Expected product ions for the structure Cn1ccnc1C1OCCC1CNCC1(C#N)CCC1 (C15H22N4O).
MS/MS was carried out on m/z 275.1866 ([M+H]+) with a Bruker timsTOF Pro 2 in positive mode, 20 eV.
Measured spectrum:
high, >30%	153.103, 275.187
mid, 5-30%	123.092, 165.102
